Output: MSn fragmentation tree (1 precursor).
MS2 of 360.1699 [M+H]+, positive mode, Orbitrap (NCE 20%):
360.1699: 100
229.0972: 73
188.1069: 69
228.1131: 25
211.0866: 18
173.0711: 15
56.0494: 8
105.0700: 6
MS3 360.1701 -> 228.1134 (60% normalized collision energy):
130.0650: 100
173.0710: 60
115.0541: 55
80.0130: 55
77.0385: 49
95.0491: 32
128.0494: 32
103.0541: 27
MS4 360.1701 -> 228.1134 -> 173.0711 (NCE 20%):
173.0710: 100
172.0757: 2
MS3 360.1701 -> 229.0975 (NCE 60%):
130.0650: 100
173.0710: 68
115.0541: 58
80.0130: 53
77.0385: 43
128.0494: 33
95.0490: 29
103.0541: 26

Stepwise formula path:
C22H22N3O2+ -(C9H8O)-> C13H14N3O+ -(C3H5N)-> C10H9N2O+
FORMULA	C22H21N3O2
SMILES	c1(=O)ccc(-c2ccccc2)nn1C1CN(C(=O)Cc2ccccc2C)C1
